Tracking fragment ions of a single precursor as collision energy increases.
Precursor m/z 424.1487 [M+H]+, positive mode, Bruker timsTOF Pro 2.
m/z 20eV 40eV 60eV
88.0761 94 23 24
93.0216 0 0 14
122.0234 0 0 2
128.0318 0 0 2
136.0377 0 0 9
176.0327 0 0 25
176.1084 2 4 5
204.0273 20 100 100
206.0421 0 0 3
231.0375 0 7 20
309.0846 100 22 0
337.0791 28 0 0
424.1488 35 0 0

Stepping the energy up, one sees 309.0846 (C15H12F3N2O2+) lose its lead to 204.0273 (C8H5F3NO2+).
Fragment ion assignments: 337.0791 C16H12F3N2O3+; 309.0846 C15H12F3N2O2+; 231.0375 C9H6F3N2O2+; 204.0273 C8H5F3NO2+; 176.0327 C7H5F3NO+; 88.0761 C4H10NO+
Give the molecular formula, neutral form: C20H20F3N3O4
Suggested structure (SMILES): O=C(NC(C(=O)N1CCOCC1)c1ccccc1)c1ccc(OCC(F)(F)F)nc1
